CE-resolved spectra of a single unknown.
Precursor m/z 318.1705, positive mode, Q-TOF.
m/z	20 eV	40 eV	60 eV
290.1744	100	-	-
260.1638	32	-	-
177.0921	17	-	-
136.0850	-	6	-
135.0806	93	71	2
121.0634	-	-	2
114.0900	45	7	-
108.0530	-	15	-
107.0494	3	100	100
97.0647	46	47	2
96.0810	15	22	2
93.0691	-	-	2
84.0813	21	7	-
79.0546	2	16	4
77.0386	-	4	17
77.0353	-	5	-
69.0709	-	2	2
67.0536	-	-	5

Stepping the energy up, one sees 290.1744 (C17H24NO3+) lose its lead to 107.0494 (C7H7O+).
1. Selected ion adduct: [M+H-NH3]+
2. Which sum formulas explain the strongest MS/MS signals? 290.1744 C17H24NO3+; 260.1638 C16H22NO2+; 177.0921 C11H13O2+; 135.0806 C9H11O+; 114.0900 C6H12NO+; 107.0494 C7H7O+; 97.0647 C6H9O+; 96.0810 C6H10N+
3. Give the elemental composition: C18H26N2O4
4. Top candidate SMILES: CCOc1ccc(CCC(=O)NCC2(C(N)=O)CCOCC2)cc1
5. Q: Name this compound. 4-{[3-(4-ethoxyphenyl)propanamido]methyl}oxane-4-carboxamide
